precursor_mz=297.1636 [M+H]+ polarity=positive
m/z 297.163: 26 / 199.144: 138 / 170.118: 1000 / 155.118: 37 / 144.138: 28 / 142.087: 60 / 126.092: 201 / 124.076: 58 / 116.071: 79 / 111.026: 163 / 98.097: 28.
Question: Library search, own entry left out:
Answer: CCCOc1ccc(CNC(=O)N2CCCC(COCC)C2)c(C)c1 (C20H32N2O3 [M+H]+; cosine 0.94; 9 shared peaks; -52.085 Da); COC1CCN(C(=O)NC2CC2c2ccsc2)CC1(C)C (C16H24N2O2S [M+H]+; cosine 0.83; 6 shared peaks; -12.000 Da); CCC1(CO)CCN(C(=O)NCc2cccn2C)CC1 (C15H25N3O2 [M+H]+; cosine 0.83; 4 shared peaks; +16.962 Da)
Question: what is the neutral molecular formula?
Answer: C15H24N2O2S
Question: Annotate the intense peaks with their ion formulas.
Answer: 199.144 C10H19N2O2+; 170.118 C9H16NO2+; 142.087 C7H12NO2+; 126.092 C7H12NO+; 111.026 C6H7S+
Question: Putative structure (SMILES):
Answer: CCOCC1CCCN(C(=O)NCc2sccc2C)C1
Question: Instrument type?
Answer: Bruker timsTOF Pro 2
Question: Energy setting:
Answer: 20 eV
Question: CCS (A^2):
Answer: 167.2
